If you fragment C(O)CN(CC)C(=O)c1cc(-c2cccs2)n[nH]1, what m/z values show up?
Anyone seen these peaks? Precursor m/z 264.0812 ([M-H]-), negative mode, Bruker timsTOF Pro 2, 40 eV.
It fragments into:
Intense (above 30% of base peak):
107.9910 149.0177 [C7H5N2S-]
Moderate (5-30%):
206.0401 [C9H8N3OS-] 234.0701 [C11H12N3OS-]
Faint (below 5%):
65.0142 [C3HN2-] 66.0344 [C4H4N-] 146.9911 175.0333 204.0248 [C9H6N3OS-] 205.0320 220.0549 [C10H10N3OS-]
